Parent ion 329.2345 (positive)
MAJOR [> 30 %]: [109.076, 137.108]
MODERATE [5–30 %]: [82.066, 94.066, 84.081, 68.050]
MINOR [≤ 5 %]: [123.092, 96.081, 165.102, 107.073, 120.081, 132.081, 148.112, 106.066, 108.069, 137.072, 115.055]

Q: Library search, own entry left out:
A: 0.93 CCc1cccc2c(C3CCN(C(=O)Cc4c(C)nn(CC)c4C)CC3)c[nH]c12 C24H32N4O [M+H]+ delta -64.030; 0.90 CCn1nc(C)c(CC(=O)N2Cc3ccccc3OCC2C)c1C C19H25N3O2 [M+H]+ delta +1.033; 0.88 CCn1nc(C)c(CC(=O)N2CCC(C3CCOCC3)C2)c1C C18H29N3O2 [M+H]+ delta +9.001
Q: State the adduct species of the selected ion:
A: [M+H]+
Q: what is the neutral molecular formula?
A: C19H28N4O
Q: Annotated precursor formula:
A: C19H29N4O+
Q: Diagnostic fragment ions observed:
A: 84.081 = tetrahydropyridinium (piperidine type)
Q: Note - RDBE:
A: 8
Q: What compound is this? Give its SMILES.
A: O=C(Cc1c(C)nn(CC)c1C)N1CCCCC1c1cccn1C
Q: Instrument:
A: Bruker timsTOF Pro 2
Q: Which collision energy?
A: 60 eV
Q: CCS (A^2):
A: 184.2
